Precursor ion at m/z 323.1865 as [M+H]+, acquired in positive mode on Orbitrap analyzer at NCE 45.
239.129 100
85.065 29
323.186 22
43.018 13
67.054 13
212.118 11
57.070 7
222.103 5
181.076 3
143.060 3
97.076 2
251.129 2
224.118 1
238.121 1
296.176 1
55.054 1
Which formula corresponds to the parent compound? C19H22N4O. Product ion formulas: 239.129 C14H15N4+, 85.065 C5H9O+, 43.018 C2H3O+. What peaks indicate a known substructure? 57.070 = butyl cation. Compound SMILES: Cc1nc2c(-c3ccccc3)cnn2c(NCC2CCCO2)c1C.
